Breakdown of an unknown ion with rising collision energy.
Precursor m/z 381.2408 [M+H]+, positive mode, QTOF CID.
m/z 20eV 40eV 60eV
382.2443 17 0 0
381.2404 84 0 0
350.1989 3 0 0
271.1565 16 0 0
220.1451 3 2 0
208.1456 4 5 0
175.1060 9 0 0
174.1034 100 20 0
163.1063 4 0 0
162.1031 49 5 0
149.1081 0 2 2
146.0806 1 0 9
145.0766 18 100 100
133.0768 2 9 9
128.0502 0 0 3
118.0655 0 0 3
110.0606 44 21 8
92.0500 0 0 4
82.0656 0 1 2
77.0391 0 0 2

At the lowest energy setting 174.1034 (C10H12N3+) is the base peak; at the highest, 145.0766 (C9H9N2+) is.
{"formula": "C21H28N6O", "smiles": "Cc1nn(C)c(C)c1C1C(CNCc2nc3ccccc3n2C)CC(=O)N1C"}
